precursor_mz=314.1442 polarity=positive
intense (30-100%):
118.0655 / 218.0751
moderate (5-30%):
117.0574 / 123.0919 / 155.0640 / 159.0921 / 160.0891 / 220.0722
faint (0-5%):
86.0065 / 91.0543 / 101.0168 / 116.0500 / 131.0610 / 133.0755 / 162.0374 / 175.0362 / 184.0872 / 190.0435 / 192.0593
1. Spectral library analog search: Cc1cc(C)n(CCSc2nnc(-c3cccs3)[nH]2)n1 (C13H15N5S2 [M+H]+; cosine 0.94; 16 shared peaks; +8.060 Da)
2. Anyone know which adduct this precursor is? [M+H]+
3. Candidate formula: C16H19N5S
4. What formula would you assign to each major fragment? 218.0751 C11H12N3S+, 155.0640 C7H11N2S+, 123.0919 C7H11N2+
5. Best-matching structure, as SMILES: Cc1ccc(-c2nnc(SCCn3nc(C)cc3C)[nH]2)cc1
6. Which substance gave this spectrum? 3-{[2-(3,5-dimethyl-1H-pyrazol-1-yl)ethyl]sulfanyl}-5-(4-methylphenyl)-4H-1,2,4-triazole
7. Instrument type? Bruker timsTOF Pro 2
8. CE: 40 eV
9. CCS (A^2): 174.7
